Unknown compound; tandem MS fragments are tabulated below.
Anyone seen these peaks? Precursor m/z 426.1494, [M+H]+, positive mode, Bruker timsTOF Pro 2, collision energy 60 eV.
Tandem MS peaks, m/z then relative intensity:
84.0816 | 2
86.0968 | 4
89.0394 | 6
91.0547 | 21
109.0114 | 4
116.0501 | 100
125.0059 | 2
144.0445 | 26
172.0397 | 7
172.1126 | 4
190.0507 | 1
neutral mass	425.1409
precursor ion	C22H24N3O4S+
diagnostic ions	91.0547 = benzyl/tropylium, 84.0816 = tetrahydropyridinium (piperidine type)
formula	C22H23N3O4S
smiles	O=C(NCc1ccccc1S(=O)(=O)N1CCCCC1)c1cc(O)nc2ccccc12
